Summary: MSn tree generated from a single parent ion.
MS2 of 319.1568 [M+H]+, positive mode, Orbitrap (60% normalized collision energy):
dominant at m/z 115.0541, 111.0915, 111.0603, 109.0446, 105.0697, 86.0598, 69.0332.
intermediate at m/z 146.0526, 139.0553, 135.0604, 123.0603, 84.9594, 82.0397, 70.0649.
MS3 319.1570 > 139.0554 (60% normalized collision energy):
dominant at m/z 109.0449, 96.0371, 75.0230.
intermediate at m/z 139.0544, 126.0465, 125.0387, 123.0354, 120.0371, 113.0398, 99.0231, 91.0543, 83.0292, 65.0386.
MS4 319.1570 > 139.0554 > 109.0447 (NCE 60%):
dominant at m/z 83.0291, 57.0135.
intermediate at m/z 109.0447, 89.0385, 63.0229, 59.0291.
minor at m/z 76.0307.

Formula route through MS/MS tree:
C16H20FN4O2+ -(C8H12N4O)-> C8H8FO+ -(CH2O)-> C7H6F+
Formula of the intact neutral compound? C16H19FN4O2
Enter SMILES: Cc1cc(F)ccc1C(O)Cn1cc(CN2CCCC2=O)nn1
